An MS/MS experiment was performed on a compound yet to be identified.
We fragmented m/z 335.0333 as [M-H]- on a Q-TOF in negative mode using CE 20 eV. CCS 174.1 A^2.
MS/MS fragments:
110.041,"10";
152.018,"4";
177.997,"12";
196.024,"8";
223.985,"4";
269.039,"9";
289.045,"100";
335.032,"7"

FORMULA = C15H13FN2O2S2
NAME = N-(2-fluorophenyl)-3-(thiophene-3-carbonyl)-1,3-thiazolidine-4-carboxamide
SMILES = O=C(Nc1ccccc1F)C1CSCN1C(=O)c1ccsc1
